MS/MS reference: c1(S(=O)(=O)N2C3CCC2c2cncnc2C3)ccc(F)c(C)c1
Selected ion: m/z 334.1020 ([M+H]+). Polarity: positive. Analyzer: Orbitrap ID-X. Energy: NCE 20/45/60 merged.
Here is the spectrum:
strong (>30%): 145.0757 [C9H9N2+] 334.1015 [C16H17FN3O2S+]
medium (5-30%): 117.0570 [C8H7N+] 118.0648 [C8H8N+] 119.0601 [C7H7N2+] 146.0711 [C8H8N3+] 160.0868 [C9H10N3+] 161.0946 [C9H11N3+]
